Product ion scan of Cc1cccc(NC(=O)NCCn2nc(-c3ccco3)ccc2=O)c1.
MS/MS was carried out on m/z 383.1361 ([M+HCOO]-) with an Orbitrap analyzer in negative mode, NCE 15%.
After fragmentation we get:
44.998, 1.000
337.130, 0.102 [C18H17N4O3-]
161.035, 0.056 [C8H5N2O2-]
149.071, 0.033 [C8H9N2O-]
